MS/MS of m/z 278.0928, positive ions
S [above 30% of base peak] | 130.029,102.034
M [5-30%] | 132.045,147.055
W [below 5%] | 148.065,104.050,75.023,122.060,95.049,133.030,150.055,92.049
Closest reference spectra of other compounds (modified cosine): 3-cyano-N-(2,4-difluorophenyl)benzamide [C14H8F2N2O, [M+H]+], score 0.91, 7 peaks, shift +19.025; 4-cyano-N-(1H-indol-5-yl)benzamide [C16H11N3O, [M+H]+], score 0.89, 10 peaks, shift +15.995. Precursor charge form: [M+H]+. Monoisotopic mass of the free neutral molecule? 277.0851. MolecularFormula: C16H11N3O2. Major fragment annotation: 132.045 C8H6NO+, 130.029 C8H4NO+, 102.034 C7H4N+. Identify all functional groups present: amide; lactam; nitrile; benzene ring. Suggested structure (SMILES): N#Cc1ccc(C(=O)Nc2ccc3c(c2)CC(=O)N3)cc1. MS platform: Bruker timsTOF Pro 2. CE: 40 eV. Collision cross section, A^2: 172.2.
